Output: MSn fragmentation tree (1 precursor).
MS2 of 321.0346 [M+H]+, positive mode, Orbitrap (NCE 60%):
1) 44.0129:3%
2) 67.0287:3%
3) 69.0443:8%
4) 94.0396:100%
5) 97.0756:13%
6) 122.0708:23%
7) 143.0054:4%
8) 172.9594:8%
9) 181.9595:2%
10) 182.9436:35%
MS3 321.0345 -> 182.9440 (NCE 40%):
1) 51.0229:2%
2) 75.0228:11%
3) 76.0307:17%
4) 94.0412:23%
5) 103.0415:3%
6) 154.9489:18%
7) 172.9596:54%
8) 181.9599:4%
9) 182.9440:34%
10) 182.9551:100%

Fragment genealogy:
C13H14BrN4O+ -(C6H10N4)-> C7H4BrO+
FORMULA: C13H13BrN4O
SMILES: CCn1cc(C=NNC(=O)c2ccc(Br)cc2)cn1
